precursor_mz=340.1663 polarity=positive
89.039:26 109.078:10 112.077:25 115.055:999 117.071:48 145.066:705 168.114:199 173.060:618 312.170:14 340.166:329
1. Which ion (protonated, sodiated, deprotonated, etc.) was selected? [M+H-NH3]+
2. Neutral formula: C19H24N4O3
3. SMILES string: COc1cccc2c1CCC2(N)C(=O)N1CCC(c2nc(C)no2)CC1
4. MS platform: Bruker timsTOF Pro 2
5. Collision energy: stepped 20/40/60 eV
6. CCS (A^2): 189.5
